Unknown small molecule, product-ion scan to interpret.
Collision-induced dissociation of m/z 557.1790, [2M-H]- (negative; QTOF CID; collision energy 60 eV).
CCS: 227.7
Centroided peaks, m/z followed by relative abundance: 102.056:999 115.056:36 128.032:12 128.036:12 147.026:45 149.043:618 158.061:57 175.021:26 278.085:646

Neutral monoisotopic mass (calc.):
279.0929
Which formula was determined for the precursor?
C28H33N2O6S2-
Main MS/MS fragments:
278.085 C14H16NO3S-; 158.061 C10H8NO-; 149.043 C9H9S-; 147.026 C9H7S-; 115.056 C9H7-; 102.056 C4H8NO2-
Fragment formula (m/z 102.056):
C4H8NO2-
Proposed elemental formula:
C14H17NO3S
RDBE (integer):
7
Contained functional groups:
carboxylic acid; amide; thioether; benzene ring
Structure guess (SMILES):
OC(=O)CCCNC(=O)C1SCCc2ccccc21
